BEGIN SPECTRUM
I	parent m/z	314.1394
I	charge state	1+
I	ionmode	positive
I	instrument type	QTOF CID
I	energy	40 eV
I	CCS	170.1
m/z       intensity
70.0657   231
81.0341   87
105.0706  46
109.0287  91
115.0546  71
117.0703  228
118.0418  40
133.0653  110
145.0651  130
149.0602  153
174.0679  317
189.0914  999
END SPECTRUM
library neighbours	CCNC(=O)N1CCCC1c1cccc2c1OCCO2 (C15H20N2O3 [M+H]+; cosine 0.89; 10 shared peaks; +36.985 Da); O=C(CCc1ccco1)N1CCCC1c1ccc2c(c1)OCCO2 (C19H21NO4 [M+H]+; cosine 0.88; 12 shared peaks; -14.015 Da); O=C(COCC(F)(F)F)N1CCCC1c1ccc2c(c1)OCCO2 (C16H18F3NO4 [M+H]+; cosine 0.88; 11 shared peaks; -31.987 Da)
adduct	[M+H]+
candidate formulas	C15H20FNO5 (-1.4 ppm), C18H19NO4 (+2.3 ppm), C13H19F4NO3 (+6.4 ppm), C11H16FN7O3 (+7.2 ppm); 36 CHNOPSFCl formulas within 10 ppm
formula	C18H19NO4
groups	amide; benzene ring; pyrrolidine; furan
smiles	C1COc2cccc(C3CCCN3C(=O)Cc3ccoc3)c2O1
